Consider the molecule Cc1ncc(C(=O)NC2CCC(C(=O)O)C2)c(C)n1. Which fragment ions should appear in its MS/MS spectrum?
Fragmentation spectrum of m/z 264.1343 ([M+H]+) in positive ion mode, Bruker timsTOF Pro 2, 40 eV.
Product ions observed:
| Product m/z | int |
| ---: | ---: |
| 80.050 | 69 |
| 94.030 | 642 |
| 96.045 | 28 |
| 107.061 | 224 |
| 109.077 | 57 |
| 112.077 | 94 |
| 135.056 | 999 |
| 137.071 | 31 |
| 152.083 | 59 |
| 264.135 | 25 |
CCS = 163.3
